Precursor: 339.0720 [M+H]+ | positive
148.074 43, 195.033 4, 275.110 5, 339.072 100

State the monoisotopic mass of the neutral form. 338.0649. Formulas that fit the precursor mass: C14H12F2N4O2S (-0.5 ppm), C16H16ClFN2OS (-2.6 ppm), C9H16F2O11 (-4.0 ppm); 54 CHNOPSFCl formulas within 5 ppm. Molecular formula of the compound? C14H12F2N4O2S. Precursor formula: C14H13F2N4O2S+. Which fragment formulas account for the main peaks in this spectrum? 195.033 C7H7N4OS+; 148.074 C7H8N4+. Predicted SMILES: Cc1cc2ncc(NS(=O)(=O)Cc3cc(F)ccc3F)cn2n1. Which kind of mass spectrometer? Orbitrap ID-X. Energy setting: 20% (normalized).
